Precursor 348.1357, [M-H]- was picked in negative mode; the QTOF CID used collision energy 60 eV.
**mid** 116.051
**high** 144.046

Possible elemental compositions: C20H19N3O3 (+1.0 ppm), C19H24ClNO3 (-4.3 ppm), C9H21F2N5O7 (+5.9 ppm), C10H20ClF4N7 (+7.1 ppm), C18H18F3N3O (+8.0 ppm); 65 CHNOPSFCl formulas within 10 ppm
What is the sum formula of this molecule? C20H19N3O3
Structure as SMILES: Cc1ccc(NC(=O)C(C)n2ccc3ccccc3c2=O)cc1C(N)=O
What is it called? 2-methyl-5-[2-(1-oxo-1,2-dihydroisoquinolin-2-yl)propanamido]benzamide
